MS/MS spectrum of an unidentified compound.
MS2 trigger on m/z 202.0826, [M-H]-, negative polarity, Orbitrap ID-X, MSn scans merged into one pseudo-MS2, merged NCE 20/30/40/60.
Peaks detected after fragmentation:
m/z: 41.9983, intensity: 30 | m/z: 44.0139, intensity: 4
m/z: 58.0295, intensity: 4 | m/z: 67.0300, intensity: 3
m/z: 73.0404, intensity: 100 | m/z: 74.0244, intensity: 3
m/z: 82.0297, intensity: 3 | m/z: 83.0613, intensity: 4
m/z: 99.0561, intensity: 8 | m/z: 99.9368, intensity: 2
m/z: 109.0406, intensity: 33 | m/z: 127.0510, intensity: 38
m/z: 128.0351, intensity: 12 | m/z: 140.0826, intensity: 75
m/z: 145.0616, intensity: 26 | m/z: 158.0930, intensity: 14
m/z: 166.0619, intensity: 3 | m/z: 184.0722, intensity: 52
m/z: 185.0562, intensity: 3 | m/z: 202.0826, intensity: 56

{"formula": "C7H13N3O4", "name": "Glycyl-l-glutamine", "smiles": "NCC(=O)NC(CCC(N)=O)C(=O)O"}
